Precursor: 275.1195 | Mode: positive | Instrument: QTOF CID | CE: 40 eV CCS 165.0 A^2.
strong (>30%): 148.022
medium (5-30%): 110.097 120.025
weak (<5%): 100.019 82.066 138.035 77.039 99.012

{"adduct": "[M+H]+", "fragments": "148.022 C8H3FNO+; 120.025 C7H3FN+; 110.097 C7H12N+; 82.066 C5H8N+", "formula": "C15H15FN2O2", "rdbe": "9", "smiles": "N#Cc1cc(C(=O)N2CCCC3OCCC32)ccc1F"}
